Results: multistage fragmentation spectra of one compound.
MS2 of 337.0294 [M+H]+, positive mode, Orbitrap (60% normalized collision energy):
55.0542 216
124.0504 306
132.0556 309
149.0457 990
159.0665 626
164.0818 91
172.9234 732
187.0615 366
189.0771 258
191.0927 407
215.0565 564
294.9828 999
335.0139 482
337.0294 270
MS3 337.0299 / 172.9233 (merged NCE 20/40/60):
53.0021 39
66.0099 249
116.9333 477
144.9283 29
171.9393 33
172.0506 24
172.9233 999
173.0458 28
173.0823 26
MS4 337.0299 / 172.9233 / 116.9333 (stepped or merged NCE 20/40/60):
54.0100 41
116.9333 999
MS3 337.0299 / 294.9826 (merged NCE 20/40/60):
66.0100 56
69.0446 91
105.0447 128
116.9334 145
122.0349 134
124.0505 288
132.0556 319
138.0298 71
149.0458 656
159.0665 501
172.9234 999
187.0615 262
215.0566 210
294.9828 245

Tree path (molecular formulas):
C13H14BrN4O2+, minus C8H12N4 gives C5H2BrO2+, minus C2O2 gives C3H2Br+
C13H14BrN4O2+, minus C3H6 gives C10H8BrN4O2+
formula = C13H13BrN4O2
smiles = O=C(Nc1cnc(N2CCCC2)nc1)c1ccc(Br)o1
